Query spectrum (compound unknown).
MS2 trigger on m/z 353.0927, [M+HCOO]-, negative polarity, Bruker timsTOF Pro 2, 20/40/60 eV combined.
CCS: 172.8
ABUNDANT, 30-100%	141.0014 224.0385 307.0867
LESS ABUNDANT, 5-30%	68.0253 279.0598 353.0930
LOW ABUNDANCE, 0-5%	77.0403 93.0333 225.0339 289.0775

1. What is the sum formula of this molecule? C13H16N4O3S
2. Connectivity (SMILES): O=S(=O)(c1ccccc1)N1CCC(O)(Cn2ccnn2)C1
3. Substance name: 1-(benzenesulfonyl)-3-[(1H-1,2,3-triazol-1-yl)methyl]pyrrolidin-3-ol
